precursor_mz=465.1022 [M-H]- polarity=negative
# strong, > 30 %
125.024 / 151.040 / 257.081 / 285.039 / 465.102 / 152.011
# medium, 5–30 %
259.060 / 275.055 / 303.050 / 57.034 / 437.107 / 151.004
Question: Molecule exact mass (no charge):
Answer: 466.1111
Question: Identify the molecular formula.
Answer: C21H22O12
Question: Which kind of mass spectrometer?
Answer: Orbitrap ID-X
Question: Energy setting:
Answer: NCE 20/30/60 merged
